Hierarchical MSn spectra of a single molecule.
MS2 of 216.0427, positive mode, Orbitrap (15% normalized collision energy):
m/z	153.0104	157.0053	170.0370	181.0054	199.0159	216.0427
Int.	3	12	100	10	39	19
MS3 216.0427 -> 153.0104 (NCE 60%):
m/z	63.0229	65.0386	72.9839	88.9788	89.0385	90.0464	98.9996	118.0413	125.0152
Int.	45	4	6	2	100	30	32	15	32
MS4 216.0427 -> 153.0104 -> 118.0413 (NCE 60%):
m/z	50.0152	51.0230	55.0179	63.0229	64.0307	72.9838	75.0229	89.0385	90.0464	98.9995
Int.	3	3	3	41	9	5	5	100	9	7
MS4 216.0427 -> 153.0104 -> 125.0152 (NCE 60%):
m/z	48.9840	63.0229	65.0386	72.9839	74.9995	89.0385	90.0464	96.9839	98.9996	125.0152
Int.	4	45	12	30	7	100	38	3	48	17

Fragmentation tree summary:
C9H11ClNO3+ -(CH5NO2)-> C8H6ClO+ -(Cl)-> C8H6O+
C9H11ClNO3+ -(CH5NO2)-> C8H6ClO+ -(CO)-> C7H6Cl+
Anyone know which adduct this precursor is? [M+H]+. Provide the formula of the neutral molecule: C9H10ClNO3. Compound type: Organic acids and derivatives > Carboxylic acids and derivatives > Amino acids, peptides, and analogues. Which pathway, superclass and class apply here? Amino acids and Peptides > Small peptides. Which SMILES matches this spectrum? NC(Cc1ccc(O)c(Cl)c1)C(=O)O. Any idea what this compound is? 3-Chloro-L-tyrosine.
